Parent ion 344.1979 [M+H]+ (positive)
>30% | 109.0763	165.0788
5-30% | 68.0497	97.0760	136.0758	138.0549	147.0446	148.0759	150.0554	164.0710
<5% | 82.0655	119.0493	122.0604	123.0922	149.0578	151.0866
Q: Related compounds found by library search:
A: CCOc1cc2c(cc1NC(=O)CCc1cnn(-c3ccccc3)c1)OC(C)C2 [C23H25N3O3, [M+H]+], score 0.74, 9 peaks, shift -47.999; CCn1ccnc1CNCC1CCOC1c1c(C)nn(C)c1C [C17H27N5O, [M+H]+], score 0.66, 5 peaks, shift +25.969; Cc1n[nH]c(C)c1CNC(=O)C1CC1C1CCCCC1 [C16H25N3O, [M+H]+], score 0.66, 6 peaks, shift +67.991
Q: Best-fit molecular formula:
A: C19H25N3O3
Q: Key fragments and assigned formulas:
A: 165.0788 C9H11NO2+, 164.0710 C9H10NO2+, 150.0554 C8H8NO2+, 148.0759 C9H10NO+, 147.0446 C9H7O2+, 136.0758 C8H10NO+, 109.0763 C6H9N2+, 97.0760 C5H9N2+
Q: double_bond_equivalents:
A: 9
Q: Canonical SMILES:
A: n1c(C)c(CCC(=O)Nc2cc3c(cc2OCC)CC(C)O3)cn1C
Q: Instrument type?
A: Bruker timsTOF Pro 2
Q: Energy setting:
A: 60 eV
Q: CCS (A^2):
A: 193.5
